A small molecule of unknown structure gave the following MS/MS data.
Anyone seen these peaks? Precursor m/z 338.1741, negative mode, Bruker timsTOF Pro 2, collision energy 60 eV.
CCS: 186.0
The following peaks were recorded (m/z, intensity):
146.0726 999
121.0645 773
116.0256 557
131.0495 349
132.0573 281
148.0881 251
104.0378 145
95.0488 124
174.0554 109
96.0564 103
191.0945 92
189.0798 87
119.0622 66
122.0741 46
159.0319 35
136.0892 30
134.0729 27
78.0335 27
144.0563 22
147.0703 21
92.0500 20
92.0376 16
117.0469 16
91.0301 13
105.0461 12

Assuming [M-H]-, subtracting the adduct gives 338.1741 + 1.0073 = 339.1814 Da for the neutral.
Accurate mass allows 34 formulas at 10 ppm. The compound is C17H21N7O (+1.8 ppm, 11 rings plus double bonds).
Identify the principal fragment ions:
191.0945 C9H11N4O-, loss of C8H9N3
189.0798 C9H9N4O-, loss of C8H11N3
148.0881 C8H10N3-, loss of C9H10N4O
146.0726 C8H8N3-, loss of C9H12N4O
132.0573 C7H6N3-, loss of C10H14N4O
119.0622 C7H7N2-, loss of C10H13N5O
104.0378 C6H4N2-, loss of C11H16N5O
96.0564 C4H6N3-, loss of C13H14N4O
95.0488 C6H7O-, loss of C11H13N7
Fragment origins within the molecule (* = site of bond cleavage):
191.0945 *C(=O)N1CCCCC1c1n[nH]c(C)n1
189.0798 *N(*)C(=O)c1cc(C)nc2c1cnn2C
148.0881 *c1cc(C)nc2c1cnn2C
146.0726 *c1cc(C)nc2c1cnn2C
Formula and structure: C17H21N7O; Cc1cc(C(=O)N2CCCCC2c2n[nH]c(C)n2)c2cnn(C)c2n1
